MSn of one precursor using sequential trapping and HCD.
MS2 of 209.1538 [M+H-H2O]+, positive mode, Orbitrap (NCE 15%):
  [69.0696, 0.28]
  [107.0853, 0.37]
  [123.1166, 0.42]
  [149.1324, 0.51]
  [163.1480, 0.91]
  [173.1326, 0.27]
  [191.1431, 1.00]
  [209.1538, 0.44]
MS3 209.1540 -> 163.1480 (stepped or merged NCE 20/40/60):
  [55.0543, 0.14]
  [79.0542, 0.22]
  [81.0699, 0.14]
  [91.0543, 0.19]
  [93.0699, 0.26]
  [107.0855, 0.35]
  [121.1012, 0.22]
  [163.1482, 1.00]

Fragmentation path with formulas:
C13H21O2+ -(CH2O2)-> C12H19+
Question: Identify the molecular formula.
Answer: C13H22O3
Question: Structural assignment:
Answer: CCC(C)(O)CCCCCC1C=CC(=O)O1
Question: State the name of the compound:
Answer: (2S)-2-(6-hydroxy-6-methyloctyl)-2H-furan-5-one
Question: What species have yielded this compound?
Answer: Streptomyces koyangensis, Streptomyces albidoflavus
